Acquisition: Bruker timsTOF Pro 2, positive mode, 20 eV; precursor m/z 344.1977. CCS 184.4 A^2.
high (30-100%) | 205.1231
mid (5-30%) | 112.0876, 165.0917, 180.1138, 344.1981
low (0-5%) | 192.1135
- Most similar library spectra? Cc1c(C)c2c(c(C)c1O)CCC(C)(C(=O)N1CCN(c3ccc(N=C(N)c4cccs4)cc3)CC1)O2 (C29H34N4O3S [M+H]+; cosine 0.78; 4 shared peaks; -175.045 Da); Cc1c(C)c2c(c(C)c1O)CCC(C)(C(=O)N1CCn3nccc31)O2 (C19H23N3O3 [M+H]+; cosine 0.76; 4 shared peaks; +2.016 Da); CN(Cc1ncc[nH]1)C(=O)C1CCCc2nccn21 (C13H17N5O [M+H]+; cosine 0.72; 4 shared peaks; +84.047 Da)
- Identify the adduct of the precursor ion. [M+H]+
- Determine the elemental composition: C19H25N3O3
- Major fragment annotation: 205.1231 C13H17O2+, 180.1138 C9H14N3O+, 112.0876 C5H10N3+
- Note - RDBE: 9
- Proposed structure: n1c(N(C)C(=O)C2(C)CCc3c(C)c(O)c(C)c(C)c3O2)ccn1C
